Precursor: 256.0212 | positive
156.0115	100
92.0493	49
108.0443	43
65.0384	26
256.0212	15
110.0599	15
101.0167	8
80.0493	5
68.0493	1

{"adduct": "[M+H]+", "neutral_mass": "255.0136", "candidate_formulas": "C9H6F5NS (-0.7 ppm), C9H9N3O2S2 (+1.2 ppm), C8H5N3O7 (+4.6 ppm); 13 CHNOPSFCl formulas within 5 ppm", "formula": "C9H9N3O2S2", "fragments": "156.0115 C6H6NO2S+; 101.0167 C3H5N2S+; 92.0493 C6H6N+", "class": "Benzene and substituted derivatives / Benzenesulfonamides", "groups": "aniline nitrogen; sulfonamide; benzene ring; thiazole", "smiles": "Nc1ccc(S(=O)(=O)Nc2nccs2)cc1", "name": "sulfathiazole", "instrument": "Orbitrap ID-X", "collision_energy": "stepped or merged NCE 20/30/60"}
